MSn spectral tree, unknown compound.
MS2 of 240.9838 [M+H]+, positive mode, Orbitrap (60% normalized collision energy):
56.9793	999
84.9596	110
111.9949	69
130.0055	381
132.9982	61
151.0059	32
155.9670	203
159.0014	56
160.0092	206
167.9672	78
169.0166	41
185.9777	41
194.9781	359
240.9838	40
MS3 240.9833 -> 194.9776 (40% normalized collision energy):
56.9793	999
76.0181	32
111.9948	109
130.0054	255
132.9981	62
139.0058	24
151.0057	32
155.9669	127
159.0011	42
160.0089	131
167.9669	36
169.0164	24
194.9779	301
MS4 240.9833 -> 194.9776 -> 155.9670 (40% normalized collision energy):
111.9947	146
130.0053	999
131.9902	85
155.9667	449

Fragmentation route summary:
C9H6ClN2O2S+ -(CH2O2)-> C8H4ClN2S+ -(C2HN)-> C6H3ClNS+
1. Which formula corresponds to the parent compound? C9H5ClN2O2S
2. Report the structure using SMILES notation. c1cnc(-c2nc(C(=O)O)cs2)c(Cl)c1
